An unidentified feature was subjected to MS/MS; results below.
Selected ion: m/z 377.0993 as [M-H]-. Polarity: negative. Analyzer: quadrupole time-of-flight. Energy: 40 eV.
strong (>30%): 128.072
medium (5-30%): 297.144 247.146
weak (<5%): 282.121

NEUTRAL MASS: 378.1061
PRECURSOR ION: C15H19F2N2O5S-
FRAGMENTS: 128.072 C6H10NO2-
FORMULA: C15H20F2N2O5S
RDBE: 6
GROUPS: carboxylic acid; sulfonamide; benzene ring; piperidine
SMILES: CC(NS(=O)(=O)N1CCC(C(=O)O)CC1)c1cccc(OC(F)F)c1
NAME: 1-({1-[3-(difluoromethoxy)phenyl]ethyl}sulfamoyl)piperidine-4-carboxylic acid
